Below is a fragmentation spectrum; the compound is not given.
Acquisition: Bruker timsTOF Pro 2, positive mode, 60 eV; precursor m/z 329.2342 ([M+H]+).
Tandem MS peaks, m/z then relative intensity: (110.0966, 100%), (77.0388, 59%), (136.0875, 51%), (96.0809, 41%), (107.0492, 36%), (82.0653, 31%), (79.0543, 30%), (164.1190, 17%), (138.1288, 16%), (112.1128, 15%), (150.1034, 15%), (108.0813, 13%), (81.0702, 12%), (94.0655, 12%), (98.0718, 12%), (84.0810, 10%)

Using [M+H]+, the arithmetic 329.2342 - 1.0073 gives 328.2269 Da for M.
10 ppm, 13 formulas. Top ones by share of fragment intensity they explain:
C16H29FN4O2 -1.6 ppm, 100%
C19H28N4O +1.9 ppm, 100%
C17H33N2O2P -3.2 ppm, 100%
C12H25FN10 +6.6 ppm, 100%
C16H32N4OS -8.4 ppm, 100%
Candidates C19H28N4O and C12H25FN10 share identical fragment coverage; final call C19H28N4O (+1.9 ppm, RDBE 8).
Subformula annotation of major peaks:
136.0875 C7H10N3+, loss of C12H19NO
110.0966 C7H12N+, loss of C12H17N3O
107.0492 C7H7O+, loss of C12H22N4
96.0809 C6H10N+, loss of C13H19N3O
77.0388 C6H5+, loss of C13H24N4O; phenyl
Pieces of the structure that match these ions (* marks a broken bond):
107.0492 *COc1ccccc1
77.0388 *c1ccccc1
The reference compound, Cc1nc(C)n(CC2CCCN(CCCOc3ccccc3)C2)n1, has the formula C19H28N4O.
